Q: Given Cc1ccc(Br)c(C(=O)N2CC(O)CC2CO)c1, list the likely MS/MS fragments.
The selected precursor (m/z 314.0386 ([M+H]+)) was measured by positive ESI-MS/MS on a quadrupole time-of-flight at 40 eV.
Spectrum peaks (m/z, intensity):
90.047|10 "C7H6+"
100.075|2 "C5H10NO+"
108.059|3
168.965|47 "C7H6Br+"
196.960|100 "C8H6BrO+"
